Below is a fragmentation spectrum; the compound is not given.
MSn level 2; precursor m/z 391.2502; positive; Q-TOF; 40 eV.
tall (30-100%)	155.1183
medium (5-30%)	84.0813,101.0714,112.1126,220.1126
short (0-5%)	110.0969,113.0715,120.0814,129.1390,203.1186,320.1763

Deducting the [M+H]+ adduct from the precursor gives 391.2502 - 1.0073 = 390.2429 Da.
The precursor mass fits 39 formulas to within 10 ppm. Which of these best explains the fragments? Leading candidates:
C21H31FN4O2 -0.5 ppm, 84%
C24H30N4O +2.5 ppm, 100%
C14H28F2N10O +3.5 ppm, 99%
Equal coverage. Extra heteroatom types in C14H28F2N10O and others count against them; C24H30N4O stands (+2.5 ppm, RDBE 12).
Fragment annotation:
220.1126 C16H14N+, loss of C8H17N3O
155.1183 C8H15N2O+, loss of C16H16N2
112.1126 C7H14N+, loss of C17H17N3O
101.0714 C4H9N2O+, loss of C20H22N2
84.0813 C5H10N+, loss of C19H21N3O
Q: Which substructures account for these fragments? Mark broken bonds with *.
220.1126 *CC(c1ccccc1)c1c[nH]c2ccccc12
155.1183 *C(=O)NCCCN1CCCC1
112.1126 *CCCN1CCCC1
84.0813 *CN1CCCC1
Which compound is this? 1-[2-(1H-indol-3-yl)-2-phenylethyl]-3-[3-(pyrrolidin-1-yl)propyl]urea, C24H30N4O, SMILES O=C(NCCCN1CCCC1)NCC(c1ccccc1)c1c[nH]c2ccccc12.
